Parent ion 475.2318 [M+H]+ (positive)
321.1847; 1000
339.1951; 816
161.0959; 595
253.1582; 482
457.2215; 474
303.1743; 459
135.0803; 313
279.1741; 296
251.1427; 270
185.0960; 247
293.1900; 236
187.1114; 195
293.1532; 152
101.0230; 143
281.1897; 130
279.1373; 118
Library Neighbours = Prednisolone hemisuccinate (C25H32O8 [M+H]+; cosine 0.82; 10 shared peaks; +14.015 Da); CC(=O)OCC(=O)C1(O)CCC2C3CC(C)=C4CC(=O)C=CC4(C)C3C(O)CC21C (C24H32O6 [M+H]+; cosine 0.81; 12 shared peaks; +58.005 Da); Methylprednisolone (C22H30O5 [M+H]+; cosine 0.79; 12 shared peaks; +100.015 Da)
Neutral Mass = 474.2254
Formula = C26H34O8
Precursor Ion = C26H35O8+
Fragments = 339.1951 C22H27O3+; 321.1847 C22H25O2+; 161.0959 C11H13O+
Class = Steroids and steroid derivatives / Pregnane steroids
Groups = carboxylic acid, ester, ketone, alcohol, steroid-type tetracycle
Smiles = CC1CC2C(C(O)CC3(C)C2CCC3(O)C(=O)COC(=O)CCC(=O)O)C2(C)C=CC(=O)C=C12
Name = Methylprednisolone hemisuccinate
Instrument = Orbitrap ID-X
Collision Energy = 15% (normalized)
